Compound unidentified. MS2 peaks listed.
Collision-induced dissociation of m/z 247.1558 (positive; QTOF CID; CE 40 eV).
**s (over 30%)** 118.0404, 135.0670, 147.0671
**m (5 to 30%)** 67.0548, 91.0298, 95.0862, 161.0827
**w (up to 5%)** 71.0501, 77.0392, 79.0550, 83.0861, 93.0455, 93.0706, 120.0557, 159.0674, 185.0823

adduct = [M+H]+
formula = C13H18N4O
smiles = CC(CC1CCOC1)Nc1ccc(C#N)c(N)n1
name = 2-amino-6-{[1-(oxolan-3-yl)propan-2-yl]amino}pyridine-3-carbonitrile
